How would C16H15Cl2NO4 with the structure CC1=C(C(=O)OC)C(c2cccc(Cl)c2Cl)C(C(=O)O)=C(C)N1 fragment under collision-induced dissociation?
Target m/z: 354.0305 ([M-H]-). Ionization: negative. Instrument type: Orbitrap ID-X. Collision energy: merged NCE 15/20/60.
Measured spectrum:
208.0609 / 100
164.0711 / 27
149.0475 / 20
150.0556 / 14
105.0578 / 9
108.0450 / 3
